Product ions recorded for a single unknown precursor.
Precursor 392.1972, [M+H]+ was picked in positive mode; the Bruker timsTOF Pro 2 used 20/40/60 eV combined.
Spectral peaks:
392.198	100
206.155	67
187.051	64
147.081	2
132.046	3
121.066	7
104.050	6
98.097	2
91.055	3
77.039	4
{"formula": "C23H25N3O3", "smiles": "C(c1ccccc1OC)C1CCN(C(=O)c2nn(-c3ccccc3)cc2O)CC1"}
